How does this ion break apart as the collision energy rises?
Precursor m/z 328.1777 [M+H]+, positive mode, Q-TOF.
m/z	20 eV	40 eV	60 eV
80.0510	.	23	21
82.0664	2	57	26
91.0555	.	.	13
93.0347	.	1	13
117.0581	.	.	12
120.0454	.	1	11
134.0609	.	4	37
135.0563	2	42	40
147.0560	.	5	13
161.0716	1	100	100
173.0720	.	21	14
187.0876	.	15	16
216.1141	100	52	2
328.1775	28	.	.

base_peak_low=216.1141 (C12H14N3O+); base_peak_high=161.0716 (C9H9N2O+)
1. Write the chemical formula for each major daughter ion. 216.1141 C12H14N3O+; 187.0876 C11H11N2O+; 173.0720 C10H9N2O+; 161.0716 C9H9N2O+; 147.0560 C8H7N2O+; 135.0563 C7H7N2O+; 120.0454 C7H6NO+; 82.0664 C5H8N+
2. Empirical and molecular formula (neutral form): C17H21N5O2
3. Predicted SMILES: CC(C)c1noc(CN2CCN(c3nc4ccccc4o3)CC2)n1
